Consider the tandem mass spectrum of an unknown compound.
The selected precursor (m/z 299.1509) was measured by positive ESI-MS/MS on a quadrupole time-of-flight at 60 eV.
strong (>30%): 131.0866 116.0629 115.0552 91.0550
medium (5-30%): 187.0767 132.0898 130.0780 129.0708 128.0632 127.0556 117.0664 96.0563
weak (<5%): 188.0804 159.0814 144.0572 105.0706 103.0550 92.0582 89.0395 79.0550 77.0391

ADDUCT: [M+H]+
FORMULA: C16H18N4O2
GROUPS: amide; benzene ring; furan
SMILES: Cc1ccc(C)c2c(C)c(C(=O)NCc3cnn(C)n3)oc12
